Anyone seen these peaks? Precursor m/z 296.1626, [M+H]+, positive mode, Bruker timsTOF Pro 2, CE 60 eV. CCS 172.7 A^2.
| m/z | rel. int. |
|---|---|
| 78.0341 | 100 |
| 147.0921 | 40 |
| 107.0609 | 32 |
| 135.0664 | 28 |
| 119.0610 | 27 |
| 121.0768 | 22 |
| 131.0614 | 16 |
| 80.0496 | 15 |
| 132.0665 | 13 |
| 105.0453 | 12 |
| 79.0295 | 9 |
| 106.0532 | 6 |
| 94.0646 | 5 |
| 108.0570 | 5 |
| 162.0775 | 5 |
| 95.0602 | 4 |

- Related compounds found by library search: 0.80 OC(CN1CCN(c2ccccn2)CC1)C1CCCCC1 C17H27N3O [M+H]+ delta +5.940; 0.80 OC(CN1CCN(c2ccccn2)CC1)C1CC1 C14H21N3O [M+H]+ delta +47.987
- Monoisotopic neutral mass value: 295.1545
- Which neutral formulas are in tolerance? C14H21F4NO (-2.0 ppm), C15H17N7 (+2.6 ppm), C7H18F5N7 (+3.2 ppm), C14H22ClN5 (-3.6 ppm), C12H21N7S (-8.8 ppm); 21 CHNOPSFCl formulas within 10 ppm
- What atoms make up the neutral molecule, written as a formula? C15H17N7
- Which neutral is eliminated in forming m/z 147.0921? C6H7N5
- Present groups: pyridine, piperazine
- Any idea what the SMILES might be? Cc1nnc2ccc(N3CCN(c4ccccn4)CC3)nn12
